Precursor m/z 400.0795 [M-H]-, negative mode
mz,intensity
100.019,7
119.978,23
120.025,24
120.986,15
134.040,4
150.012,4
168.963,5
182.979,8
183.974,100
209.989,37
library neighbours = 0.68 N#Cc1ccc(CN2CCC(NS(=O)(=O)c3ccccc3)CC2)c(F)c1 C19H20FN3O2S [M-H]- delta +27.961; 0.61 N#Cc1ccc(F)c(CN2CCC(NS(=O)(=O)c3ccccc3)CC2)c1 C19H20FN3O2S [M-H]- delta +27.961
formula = C19H17ClFN5S
class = Piperidines / Benzylpiperidines
smiles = c12cc(Cl)sc1ncnc2NC1CCN(Cc2ccc(F)c(C#N)c2)CC1
instrument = Orbitrap ID-X
collision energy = NCE 60%
